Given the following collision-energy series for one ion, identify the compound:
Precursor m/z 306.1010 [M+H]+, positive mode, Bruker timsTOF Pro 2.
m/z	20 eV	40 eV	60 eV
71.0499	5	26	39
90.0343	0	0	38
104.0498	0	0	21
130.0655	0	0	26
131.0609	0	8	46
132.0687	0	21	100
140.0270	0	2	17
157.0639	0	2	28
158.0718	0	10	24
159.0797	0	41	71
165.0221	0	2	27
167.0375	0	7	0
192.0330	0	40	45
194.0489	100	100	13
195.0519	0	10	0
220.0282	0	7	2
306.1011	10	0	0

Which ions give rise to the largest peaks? 194.0489 C9H9ClN3+; 192.0330 C9H7ClN3+; 158.0718 C9H8N3+; 140.0270 C7H7ClN+; 90.0343 C6H4N+; 71.0499 C4H7O+
Molecular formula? C15H16ClN3O2
Deduced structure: O=C(CC1CCCO1)Nc1ccc(Cl)cc1-n1cccn1
Proposed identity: N-[4-chloro-2-(1H-pyrazol-1-yl)phenyl]-2-(oxolan-2-yl)acetamide
